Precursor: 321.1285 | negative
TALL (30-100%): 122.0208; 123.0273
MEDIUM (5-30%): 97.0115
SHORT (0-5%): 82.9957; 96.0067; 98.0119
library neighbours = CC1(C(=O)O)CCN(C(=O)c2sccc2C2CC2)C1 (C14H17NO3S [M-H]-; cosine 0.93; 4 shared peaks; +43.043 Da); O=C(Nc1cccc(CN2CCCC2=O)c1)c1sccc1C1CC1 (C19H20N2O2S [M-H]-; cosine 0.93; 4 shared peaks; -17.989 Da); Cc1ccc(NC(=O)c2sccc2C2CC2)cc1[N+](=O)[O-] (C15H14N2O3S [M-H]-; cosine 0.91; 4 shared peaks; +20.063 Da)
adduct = [M-H]-
formula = C16H22N2O3S
fragments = 123.0273 C7H7S-; 122.0208 C7H6S-; 97.0115 C5H5S-
rdbe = 7
groups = amide; thiophene
smiles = NC(=O)CC(NC(=O)c1sccc1C1CC1)C1CCOCC1
name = 3-[(3-cyclopropylthiophen-2-yl)formamido]-3-(oxan-4-yl)propanamide
instrument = Bruker timsTOF Pro 2
collision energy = 60 eV
ccs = 179.6
